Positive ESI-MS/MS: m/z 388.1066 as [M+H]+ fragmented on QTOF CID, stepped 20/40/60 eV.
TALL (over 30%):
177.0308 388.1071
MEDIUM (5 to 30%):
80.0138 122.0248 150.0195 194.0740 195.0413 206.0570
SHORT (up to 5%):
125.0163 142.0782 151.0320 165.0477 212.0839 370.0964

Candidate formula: C19H18ClN3O4. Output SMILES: Cc1oc2nc[nH]c(=O)c2c1C(=O)N1CC(CO)C(c2ccc(Cl)cc2)C1.
